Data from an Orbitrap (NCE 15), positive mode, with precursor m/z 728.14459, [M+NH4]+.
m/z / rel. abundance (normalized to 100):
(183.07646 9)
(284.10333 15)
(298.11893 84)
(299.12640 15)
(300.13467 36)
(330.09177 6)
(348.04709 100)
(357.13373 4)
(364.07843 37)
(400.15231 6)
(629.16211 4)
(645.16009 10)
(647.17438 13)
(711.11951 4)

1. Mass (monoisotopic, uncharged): 710.1110
2. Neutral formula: C31H30N6O6S4
3. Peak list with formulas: 647.17438 C31H31N6O6S2+; 364.07843 C16H18N3O3S2+; 348.04709 C15H14N3O3S2+
4. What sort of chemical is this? Organoheterocyclic compounds > Indoles and derivatives > Pyrroloindoles
5. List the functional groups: lactam; alcohol; aniline nitrogen; benzene ring; indole; piperazine; pyrrolidine
6. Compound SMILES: CN1C(=O)C2(Cc3cn(C45CC67SSC(CO)(C(=O)N6C4Nc4ccccc45)N(C)C7=O)c4ccccc34)SSC1(CO)C(=O)N2C
7. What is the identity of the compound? Chetomin
8. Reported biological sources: Chaetomium globosum, Chaetomium elatum and others
